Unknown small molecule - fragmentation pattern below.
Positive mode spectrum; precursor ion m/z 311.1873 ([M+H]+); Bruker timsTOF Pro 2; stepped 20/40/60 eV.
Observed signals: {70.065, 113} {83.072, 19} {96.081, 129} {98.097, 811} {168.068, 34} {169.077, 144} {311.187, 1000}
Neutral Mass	310.1794
Precursor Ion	C18H23N4O+
Formula	C18H22N4O
Rdbe	10
Smiles	CN1CCC(NC(=O)c2nc3ccccc3nc2C2CC2)CC1
Name	3-cyclopropyl-N-(1-methylpiperidin-4-yl)quinoxaline-2-carboxamide
